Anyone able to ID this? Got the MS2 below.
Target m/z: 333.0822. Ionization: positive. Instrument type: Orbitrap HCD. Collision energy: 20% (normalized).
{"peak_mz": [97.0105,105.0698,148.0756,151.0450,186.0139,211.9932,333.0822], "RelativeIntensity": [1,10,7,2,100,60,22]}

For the [M+H]+ case the neutral comes to 333.0822 - 1.0073 = 332.0749 Da.
38 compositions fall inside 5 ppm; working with C17H17ClN2OS (-0.3 ppm; RDBE 10).
Fragments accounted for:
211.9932 C9H7ClNOS+, loss of C8H11N
186.0139 C8H9ClNS+, loss of C9H9NO
148.0756 C9H10NO+, loss of C8H8ClNS
105.0698 C8H9+, loss of C9H9ClN2OS
Formula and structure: C17H17ClN2OS; CCn1c(C(=O)NCCc2ccccc2)cc2sc(Cl)cc21
